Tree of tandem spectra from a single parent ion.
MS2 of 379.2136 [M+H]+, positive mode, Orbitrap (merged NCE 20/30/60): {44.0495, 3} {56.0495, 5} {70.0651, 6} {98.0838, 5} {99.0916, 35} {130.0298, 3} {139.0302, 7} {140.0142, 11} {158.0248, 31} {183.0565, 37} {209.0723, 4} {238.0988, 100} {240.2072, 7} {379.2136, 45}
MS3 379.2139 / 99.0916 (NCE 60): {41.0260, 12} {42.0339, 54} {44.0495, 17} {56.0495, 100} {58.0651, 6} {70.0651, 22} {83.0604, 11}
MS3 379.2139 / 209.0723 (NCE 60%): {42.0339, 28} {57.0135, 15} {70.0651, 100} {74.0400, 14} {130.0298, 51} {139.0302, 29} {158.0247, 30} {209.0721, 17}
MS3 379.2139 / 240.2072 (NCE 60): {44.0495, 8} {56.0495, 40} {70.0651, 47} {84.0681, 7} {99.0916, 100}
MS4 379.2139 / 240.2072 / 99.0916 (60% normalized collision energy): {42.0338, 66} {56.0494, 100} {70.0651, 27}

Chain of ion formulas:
C19H28FN4O3+, minus C14H17FN2O3 gives C5H11N2+
C19H28FN4O3+, minus C9H18N2O gives C10H10FN2O2+
C19H28FN4O3+, minus C6H2FNO2 gives C13H26N3O+, minus C8H15NO gives C5H11N2+
{"formula": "C19H27FN4O3", "smiles": "CC1CCC(NC(=O)CN2CCN(C(=O)c3cc(F)c[nH]c3=O)CC2)CC1"}
